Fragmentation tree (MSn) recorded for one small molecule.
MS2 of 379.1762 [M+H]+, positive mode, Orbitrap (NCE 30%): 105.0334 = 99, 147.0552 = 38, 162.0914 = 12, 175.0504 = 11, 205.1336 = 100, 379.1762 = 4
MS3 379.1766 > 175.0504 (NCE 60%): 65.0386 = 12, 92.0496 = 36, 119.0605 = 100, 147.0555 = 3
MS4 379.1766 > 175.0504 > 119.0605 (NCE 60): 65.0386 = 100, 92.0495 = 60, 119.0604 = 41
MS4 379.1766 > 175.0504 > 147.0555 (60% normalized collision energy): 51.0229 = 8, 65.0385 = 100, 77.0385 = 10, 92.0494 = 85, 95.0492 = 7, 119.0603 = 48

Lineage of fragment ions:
C21H23N4O3+ -(C12H16N2O)-> C9H7N2O2+ -(C2O2)-> C7H7N2+
C21H23N4O3+ -(C12H16N2O)-> C9H7N2O2+ -(CO)-> C8H7N2O+
formula: C21H22N4O3
smiles: O=C(Cn1c(=O)[nH]c2ccccc21)N1CCCN(C(=O)c2ccccc2)CC1
